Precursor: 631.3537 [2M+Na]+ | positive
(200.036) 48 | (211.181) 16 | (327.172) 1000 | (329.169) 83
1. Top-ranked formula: C14H28N2O3S
2. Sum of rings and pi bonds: 2
3. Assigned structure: S(=O)(=O)(CC)CC(C)NC(=O)N1CC(C)CCCC1C
4. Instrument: Bruker timsTOF Pro 2
5. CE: 40 eV
6. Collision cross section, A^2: 247.6
